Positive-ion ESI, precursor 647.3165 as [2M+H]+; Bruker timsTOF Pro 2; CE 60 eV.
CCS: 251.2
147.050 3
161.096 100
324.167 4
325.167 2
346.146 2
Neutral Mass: 323.1555
Formula: C17H25NO3S
Fragments: 161.096 C11H13O+
Rdbe: 6
Smiles: CC(C)(C)c1ccc(C(=O)NCC2(CS(C)(=O)=O)CC2)cc1
